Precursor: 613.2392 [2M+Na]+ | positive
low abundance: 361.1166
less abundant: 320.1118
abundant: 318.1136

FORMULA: C15H21NO3S
FRAGMENTS: 318.1136 C15H21NNaO3S+
INSTRUMENT: Bruker timsTOF Pro 2
COLLISION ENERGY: 40 eV
CCS: 247.2
